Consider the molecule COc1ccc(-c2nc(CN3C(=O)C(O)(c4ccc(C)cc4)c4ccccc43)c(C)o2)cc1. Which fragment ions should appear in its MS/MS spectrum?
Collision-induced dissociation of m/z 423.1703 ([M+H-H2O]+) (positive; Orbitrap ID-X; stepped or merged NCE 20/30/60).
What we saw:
43.018 25
134.060 658 C8H8NO+
135.044 94 C8H7O2+
202.086 999 C12H12NO2+
222.091 180 C15H12NO+
395.176 76 C26H23N2O2+
423.172 217 C27H23N2O3+
